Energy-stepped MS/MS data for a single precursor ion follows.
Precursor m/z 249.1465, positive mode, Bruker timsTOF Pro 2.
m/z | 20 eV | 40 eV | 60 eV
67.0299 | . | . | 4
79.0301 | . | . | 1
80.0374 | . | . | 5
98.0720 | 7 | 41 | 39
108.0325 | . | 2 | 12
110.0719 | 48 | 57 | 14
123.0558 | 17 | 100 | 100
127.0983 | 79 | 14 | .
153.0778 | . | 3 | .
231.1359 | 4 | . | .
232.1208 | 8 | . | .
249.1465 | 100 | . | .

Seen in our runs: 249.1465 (C11H17N6O+) tops the low-energy scan, 123.0558 (C6H7N2O+) tops the high-energy scan.
Adduct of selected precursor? [M+H]+. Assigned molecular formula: C11H16N6O. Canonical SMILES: CCc1cc(C(=O)NCc2nnc(C)n2C)[nH]n1.
